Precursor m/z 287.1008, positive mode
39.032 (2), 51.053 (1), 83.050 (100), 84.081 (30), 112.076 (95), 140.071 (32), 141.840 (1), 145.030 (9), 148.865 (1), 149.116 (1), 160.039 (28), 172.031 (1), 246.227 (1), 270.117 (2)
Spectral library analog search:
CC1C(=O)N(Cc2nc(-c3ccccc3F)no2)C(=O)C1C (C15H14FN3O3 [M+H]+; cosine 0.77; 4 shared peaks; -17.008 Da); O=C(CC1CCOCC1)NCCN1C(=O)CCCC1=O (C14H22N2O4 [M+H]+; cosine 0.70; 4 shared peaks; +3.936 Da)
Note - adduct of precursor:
[M+H]+
What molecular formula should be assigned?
C13H13F3N2O2
Fragment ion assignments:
140.071 C7H10NO2+, 112.076 C6H10NO+, 83.050 C5H7O+
Which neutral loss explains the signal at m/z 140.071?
C6H4F3N
Annotated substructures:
amide, benzene ring, aryl fluoride
Proposed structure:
Fc1c(NC(=O)CNC(=O)C2CCC2)ccc(F)c1F
Any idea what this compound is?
2-(cyclobutylformamido)-N-(2,3,4-trifluorophenyl)acetamide
Which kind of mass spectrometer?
Bruker timsTOF Pro 2
Energy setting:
40 eV
CCS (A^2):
226.8
